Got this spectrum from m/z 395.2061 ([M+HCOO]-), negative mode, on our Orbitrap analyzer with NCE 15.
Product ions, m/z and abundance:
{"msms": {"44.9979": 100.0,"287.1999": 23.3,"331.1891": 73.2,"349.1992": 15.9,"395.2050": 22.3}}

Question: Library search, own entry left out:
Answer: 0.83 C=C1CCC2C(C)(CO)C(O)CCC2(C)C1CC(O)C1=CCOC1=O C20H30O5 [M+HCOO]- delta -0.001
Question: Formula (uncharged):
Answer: C20H30O5
Question: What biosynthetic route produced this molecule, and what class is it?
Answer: Terpenoids; Diterpenoids
Question: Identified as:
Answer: Andropanolide
Question: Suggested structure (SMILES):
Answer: C=C1CCC2C(C)(CO)C(O)CCC2(C)C1CC=C1C(=O)OCC1O
Question: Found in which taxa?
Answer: Andrographis paniculata
